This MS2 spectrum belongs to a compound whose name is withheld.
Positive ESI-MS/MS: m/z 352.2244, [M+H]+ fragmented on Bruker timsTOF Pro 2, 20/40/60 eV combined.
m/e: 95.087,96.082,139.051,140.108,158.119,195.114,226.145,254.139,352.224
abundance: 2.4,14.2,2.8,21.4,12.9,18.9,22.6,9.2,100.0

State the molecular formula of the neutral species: C18H29N3O4
Candidate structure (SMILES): CC(C)(C)c1noc(CCCC(=O)N2CCCC(CCC(=O)O)C2)n1
Q: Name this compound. 3-{1-[4-(3-tert-butyl-1,2,4-oxadiazol-5-yl)butanoyl]piperidin-3-yl}propanoic acid
